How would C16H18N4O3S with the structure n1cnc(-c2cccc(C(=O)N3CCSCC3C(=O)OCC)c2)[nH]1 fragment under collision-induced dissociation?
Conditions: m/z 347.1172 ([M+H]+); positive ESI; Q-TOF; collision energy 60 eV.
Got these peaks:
172.0514,12% = C9H6N3O+;144.0562,100% = C8H6N3+;117.0453,43%;102.0345,4% = C7H4N+;90.0345,20% = C6H4N+;89.0392,3% = C7H5+
